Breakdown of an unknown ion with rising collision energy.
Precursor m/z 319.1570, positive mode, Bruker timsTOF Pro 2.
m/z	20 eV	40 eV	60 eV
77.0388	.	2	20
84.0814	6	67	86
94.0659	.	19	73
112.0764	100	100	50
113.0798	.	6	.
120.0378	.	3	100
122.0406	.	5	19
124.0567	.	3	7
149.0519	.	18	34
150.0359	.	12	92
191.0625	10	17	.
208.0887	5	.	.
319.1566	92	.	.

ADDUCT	[M+H]+
FORMULA	C16H19FN4O2
NAME	N-[(2-fluorophenyl)(5-methyl-1,2,4-oxadiazol-3-yl)methyl]piperidine-4-carboxamide
SMILES	Cc1nc(C(NC(=O)C2CCNCC2)c2ccccc2F)no1
